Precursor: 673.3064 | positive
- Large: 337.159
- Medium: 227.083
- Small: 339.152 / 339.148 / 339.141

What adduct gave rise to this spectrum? [2M+H]+
Q: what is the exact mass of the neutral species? 336.1508
Chemical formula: C17H24N2O3S
2D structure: CSc1ccc(C(=O)N2CCN(C(=O)CC3CCCC3)CC2)o1
Instrument: Bruker timsTOF Pro 2
Energy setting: 20 eV
CCS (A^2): 270.2
